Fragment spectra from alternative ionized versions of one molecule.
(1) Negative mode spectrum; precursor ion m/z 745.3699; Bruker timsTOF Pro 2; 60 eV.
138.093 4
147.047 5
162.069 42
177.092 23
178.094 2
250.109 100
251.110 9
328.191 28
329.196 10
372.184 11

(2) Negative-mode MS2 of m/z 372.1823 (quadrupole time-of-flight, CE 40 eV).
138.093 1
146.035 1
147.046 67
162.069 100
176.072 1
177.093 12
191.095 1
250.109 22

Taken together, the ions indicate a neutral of 373.1886 from 745.3699 as [2M-H]-, 373.1896 from 372.1823 as [M-H]-.
- Identify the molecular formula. C21H27NO5
- Fragment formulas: from the [M-H]- precursor, 250.109 C13H16NO4-, 177.093 C11H13O2-, 162.069 C10H10O2-, 147.046 C9H7O2-
- Inferred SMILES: COc1cc2c(cc1OC)C(CC(=O)O)N(C(=O)CC1C=CCCC1)CC2
